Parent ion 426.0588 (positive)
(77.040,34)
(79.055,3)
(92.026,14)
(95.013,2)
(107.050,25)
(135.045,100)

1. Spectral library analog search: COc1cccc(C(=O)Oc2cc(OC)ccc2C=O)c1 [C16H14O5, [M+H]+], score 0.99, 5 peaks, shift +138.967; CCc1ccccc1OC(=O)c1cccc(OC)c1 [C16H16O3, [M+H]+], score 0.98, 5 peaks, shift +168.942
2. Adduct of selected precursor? [M+H]+
3. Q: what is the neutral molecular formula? C20H15N3O4S2
4. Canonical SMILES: COc1ccc(C(=O)Nc2nc(-c3cccs3)c(NC(=O)c3ccco3)s2)cc1
5. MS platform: Bruker timsTOF Pro 2
6. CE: 60 eV
7. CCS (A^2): 282.7
